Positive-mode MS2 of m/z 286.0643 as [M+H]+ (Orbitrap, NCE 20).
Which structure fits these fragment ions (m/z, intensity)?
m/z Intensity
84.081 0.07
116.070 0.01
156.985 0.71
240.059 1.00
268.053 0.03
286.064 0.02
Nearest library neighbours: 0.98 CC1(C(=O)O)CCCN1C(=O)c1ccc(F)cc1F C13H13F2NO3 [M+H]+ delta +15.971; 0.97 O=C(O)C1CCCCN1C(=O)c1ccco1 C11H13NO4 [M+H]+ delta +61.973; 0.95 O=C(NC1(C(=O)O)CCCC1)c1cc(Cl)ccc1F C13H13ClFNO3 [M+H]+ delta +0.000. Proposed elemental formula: C13H13ClFNO3. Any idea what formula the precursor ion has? C13H14ClFNO3+. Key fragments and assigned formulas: 268.053 C13H12ClFNO2+, 240.059 C12H12ClFNO+, 156.985 C7H3ClFO+, 84.081 C5H10N+. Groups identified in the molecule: carboxylic acid, amide, benzene ring, aryl fluoride, aryl chloride. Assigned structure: O=C(NC1(C(=O)O)CCCC1)c1cccc(F)c1Cl.
